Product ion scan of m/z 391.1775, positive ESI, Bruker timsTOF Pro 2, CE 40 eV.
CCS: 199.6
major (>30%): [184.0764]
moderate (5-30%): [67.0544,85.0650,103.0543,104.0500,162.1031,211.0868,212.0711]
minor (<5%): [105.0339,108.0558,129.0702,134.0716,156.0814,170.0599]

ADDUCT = [M+H]+
FORMULA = C22H22N4O3
SMILES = O=C(c1nc(-c2ccccc2)oc1C1CC1)N(CC1CCCO1)c1ccnnc1
